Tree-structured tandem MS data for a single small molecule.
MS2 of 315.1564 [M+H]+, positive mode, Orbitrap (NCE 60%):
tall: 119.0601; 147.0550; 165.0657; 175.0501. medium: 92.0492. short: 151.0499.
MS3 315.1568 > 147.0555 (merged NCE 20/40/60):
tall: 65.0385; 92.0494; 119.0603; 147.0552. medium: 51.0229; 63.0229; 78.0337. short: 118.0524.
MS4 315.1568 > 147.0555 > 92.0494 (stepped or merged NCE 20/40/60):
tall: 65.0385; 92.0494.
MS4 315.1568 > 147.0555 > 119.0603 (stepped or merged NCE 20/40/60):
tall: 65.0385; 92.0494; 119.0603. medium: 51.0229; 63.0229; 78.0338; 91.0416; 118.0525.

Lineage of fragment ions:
C15H19N6O2+ -(C7H12N4O)-> C8H7N2O+ -(C2HNO)-> C6H6N+
C15H19N6O2+ -(C7H12N4O)-> C8H7N2O+ -(CO)-> C7H7N2+
Q: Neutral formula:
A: C15H18N6O2
Q: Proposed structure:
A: O=C(NCc1nc(C(C)C)n[nH]1)c1ccc2[nH]c(=O)n(C)c2c1
